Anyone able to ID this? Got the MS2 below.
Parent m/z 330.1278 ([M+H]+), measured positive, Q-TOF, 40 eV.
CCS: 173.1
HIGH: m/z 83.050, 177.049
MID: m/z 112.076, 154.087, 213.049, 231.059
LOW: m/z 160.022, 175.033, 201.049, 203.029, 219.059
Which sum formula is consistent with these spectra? C17H19N3O2S. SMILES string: CC1CC1C(=O)NCCC(=O)Nc1cccc(-c2nccs2)c1. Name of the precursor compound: 3-[(2-methylcyclopropyl)formamido]-N-[3-(1,3-thiazol-2-yl)phenyl]propanamide.
